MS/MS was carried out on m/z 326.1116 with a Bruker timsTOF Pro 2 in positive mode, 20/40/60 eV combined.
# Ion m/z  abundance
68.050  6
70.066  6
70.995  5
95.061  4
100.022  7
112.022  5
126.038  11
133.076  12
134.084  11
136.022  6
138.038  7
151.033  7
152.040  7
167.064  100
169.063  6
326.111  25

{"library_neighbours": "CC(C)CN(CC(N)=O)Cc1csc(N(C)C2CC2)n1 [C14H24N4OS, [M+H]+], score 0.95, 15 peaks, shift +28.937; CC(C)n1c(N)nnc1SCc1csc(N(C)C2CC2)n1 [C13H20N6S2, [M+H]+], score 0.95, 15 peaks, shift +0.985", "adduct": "[M+H]+", "neutral_mass": "325.1031", "formula": "C13H19N5OS2", "precursor_ion": "C13H20N5OS2+", "fragments": "167.064 C8H11N2S+, 152.040 C7H8N2S+, 151.033 C7H7N2S+, 138.038 C7H8NS+, 100.022 C4H6NS+", "smiles": "C(CC)n1c(O)nnc1SCc1csc(N(C)C2CC2)n1"}
